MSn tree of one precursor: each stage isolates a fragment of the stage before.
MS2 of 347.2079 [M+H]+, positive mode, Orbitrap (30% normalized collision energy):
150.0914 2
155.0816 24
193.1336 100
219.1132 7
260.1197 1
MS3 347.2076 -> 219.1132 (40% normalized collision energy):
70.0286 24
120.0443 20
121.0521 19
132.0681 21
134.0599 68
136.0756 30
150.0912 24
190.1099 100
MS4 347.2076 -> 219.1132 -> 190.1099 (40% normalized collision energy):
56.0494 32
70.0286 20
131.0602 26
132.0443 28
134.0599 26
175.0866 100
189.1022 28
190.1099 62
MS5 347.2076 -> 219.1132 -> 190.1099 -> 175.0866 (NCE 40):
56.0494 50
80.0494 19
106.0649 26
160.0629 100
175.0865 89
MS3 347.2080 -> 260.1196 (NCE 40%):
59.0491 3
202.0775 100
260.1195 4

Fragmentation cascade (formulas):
C18H27N4O3+ -(C6H12N2O)-> C12H15N2O2+ -(CHO)-> C11H14N2O+ -(CH3)-> C10H11N2O+
formula	C18H26N4O3
smiles	c1ccc(N2CCN(C(=O)NC3CCCCNC3=O)CC2)c(OC)c1
